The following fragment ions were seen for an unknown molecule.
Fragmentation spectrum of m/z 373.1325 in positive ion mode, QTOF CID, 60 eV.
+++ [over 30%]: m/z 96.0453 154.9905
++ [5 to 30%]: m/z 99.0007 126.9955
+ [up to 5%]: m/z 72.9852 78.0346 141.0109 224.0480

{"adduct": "[M+H]+", "neutral_mass": "372.1241", "precursor_ion": "C20H22ClN2O3+", "fragments": "154.9905 C7H4ClO2+; 126.9955 C6H4ClO+; 99.0007 C5H4Cl+; 96.0453 C5H6NO+", "formula": "C20H21ClN2O3", "rdbe": "11", "groups": "amide; benzene ring; pyridine; pyrrolidine; aryl chloride", "smiles": "O=C(c1ccc(OC2CCC2)cc1Cl)N1CCC(Oc2ccncc2)C1", "name": "4-{[1-(2-chloro-4-cyclobutoxybenzoyl)pyrrolidin-3-yl]oxy}pyridine"}
